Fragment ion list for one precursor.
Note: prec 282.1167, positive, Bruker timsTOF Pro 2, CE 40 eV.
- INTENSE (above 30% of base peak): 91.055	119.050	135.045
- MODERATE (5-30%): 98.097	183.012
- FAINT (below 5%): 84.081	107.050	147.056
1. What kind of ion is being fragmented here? [M+H]+
2. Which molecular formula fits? C14H19NO3S
3. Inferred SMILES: c12cc(S(=O)(=O)N3CCCC(C)C3)ccc1OCC2
4. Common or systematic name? 1-(2,3-dihydro-1-benzofuran-5-sulfonyl)-3-methylpiperidine
